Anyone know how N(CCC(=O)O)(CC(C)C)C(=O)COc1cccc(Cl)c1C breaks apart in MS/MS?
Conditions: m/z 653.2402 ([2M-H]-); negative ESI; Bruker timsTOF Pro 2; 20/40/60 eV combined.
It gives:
141.0116  0.60 [C7H6ClO-] | 144.1032  0.03 [C7H14NO2-] | 196.0897  0.04 [C11H15ClN-] | 254.0960  0.19 [C13H17ClNO2-] | 326.1170  1.00 [C16H21ClNO4-]
